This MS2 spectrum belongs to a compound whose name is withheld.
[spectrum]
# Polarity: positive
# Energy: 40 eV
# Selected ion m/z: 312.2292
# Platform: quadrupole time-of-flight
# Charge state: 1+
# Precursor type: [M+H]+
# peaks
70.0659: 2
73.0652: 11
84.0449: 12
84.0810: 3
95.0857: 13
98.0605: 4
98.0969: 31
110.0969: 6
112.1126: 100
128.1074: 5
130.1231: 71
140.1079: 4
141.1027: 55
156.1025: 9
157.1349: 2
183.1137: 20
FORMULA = C16H29N3O3
NAME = N-[(1-acetylpiperidin-4-yl)methyl]-2,2,6-trimethylmorpholine-4-carboxamide
SMILES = C(NC(=O)N1CC(C)OC(C)(C)C1)C1CCN(C(C)=O)CC1
